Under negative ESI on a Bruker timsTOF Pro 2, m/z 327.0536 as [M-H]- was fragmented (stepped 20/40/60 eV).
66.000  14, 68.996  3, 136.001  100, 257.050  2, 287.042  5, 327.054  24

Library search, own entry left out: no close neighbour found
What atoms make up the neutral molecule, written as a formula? C13H11F3N4OS
Assign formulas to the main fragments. 287.042 C13H8FN4OS-, 136.001 C4HF3NO-, 66.000 C3NO-
Proposed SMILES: Cc1sc2ncnc(NCc3cc(C(F)(F)F)on3)c2c1C
